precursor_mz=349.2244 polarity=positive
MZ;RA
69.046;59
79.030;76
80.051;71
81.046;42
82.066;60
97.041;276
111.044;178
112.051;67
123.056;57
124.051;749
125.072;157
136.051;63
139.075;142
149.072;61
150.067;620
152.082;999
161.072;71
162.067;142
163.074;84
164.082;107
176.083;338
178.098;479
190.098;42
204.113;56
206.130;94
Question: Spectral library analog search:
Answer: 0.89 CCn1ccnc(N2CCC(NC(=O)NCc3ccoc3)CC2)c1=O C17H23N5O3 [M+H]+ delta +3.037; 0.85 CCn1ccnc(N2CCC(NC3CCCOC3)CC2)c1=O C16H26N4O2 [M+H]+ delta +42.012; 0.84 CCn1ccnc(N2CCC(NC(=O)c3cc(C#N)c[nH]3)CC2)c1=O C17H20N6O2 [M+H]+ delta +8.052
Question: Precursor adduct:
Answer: [M+H]+
Question: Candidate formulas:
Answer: C18H28N4O3 (+2.8 ppm), C16H25FN8 (-4.3 ppm), C18H31ClF2N2 (+7.9 ppm), C23H28N2O (-8.7 ppm); 21 CHNOPSFCl formulas within 10 ppm
Question: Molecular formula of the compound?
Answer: C18H28N4O3
Question: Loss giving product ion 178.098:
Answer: C9H17NO2
Question: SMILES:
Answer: CCn1ccnc(N2CCC(NC(=O)C(C)OCC3CC3)CC2)c1=O
Question: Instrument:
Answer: Bruker timsTOF Pro 2
Question: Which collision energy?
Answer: 60 eV
Question: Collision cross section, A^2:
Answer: 189.1
